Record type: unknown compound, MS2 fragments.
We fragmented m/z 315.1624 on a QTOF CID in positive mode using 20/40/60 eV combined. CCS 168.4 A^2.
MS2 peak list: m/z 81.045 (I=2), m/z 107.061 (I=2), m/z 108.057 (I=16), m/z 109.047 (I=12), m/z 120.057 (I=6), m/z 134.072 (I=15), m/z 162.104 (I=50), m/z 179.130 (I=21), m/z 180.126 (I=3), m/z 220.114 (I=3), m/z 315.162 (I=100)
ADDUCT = [M+H]+
FORMULA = C17H19FN4O
GROUPS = amide; aniline nitrogen; benzene ring; piperidine; aryl fluoride
SMILES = O=C(Cc1cccc(F)c1)NC1CCCN(c2cccnn2)C1
